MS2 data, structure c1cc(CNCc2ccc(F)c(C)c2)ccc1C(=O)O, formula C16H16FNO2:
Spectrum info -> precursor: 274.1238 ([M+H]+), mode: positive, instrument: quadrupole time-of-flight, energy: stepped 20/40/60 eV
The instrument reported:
```text
77.0387 ... 0.14 <C6H5+>
97.0449 ... 0.03 <C6H6F+>
103.0545 ... 0.09 <C8H7+>
123.0608 ... 1.00 <C8H8F+>
```
